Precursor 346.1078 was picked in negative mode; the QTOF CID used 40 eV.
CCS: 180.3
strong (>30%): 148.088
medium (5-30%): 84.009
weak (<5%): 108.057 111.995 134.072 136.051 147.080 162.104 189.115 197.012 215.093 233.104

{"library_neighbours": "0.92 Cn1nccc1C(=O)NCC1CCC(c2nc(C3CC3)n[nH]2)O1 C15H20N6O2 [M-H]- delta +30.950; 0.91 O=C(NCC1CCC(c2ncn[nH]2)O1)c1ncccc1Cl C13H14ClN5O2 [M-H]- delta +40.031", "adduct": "[M-H]-", "neutral_mass": "347.1149", "candidate_formulas": "C16H18ClN5O2 (+0.5 ppm), C11H23FNO8P (+1.6 ppm), C14H17ClF3N5 (+7.5 ppm), C16H17N3O6 (+9.6 ppm); 76 CHNOPSFCl formulas within 10 ppm", "formula": "C16H18ClN5O2", "fragments": "233.104 C11H13N4O2-, 215.093 C11H11N4O-, 197.012 C8H6ClN2O2-, 148.088 C8H10N3-, 136.051 C6H6N3O-, 134.072 C7H8N3-, 84.009 C3H2NO2-", "smiles": "O=C(NCC1CCC(c2nc(C3CC3)n[nH]2)O1)c1ccncc1Cl", "name": "3-chloro-N-{[(2R,5S)-5-(3-cyclopropyl-1H-1,2,4-triazol-5-yl)oxolan-2-yl]methyl}pyridine-4-carboxamide"}
